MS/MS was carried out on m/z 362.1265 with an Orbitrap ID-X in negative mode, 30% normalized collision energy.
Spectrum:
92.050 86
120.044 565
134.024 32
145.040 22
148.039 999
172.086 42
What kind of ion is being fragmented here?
[M-H]-
What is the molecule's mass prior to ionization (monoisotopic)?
363.1331
Molecular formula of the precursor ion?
C19H16N5O3-
Elemental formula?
C19H17N5O3
What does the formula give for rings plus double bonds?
14
Functional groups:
amide, benzene ring, pyridine, pyrazole
Connectivity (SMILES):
Cn1nc(-c2cccnc2)cc1CNC(=O)Cn1c(=O)oc2ccccc21
